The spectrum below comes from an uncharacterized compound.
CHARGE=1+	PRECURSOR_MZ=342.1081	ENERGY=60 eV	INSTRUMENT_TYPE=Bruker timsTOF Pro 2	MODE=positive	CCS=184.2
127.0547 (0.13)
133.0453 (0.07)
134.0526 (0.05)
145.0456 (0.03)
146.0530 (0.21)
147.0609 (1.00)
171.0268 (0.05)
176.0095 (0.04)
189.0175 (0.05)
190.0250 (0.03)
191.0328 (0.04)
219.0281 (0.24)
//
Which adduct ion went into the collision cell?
[M+H]+
Candidate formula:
C18H16FN3OS
Output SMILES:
Cc1sc(C(=O)N(C)Cc2cnccn2)cc1-c1ccc(F)cc1
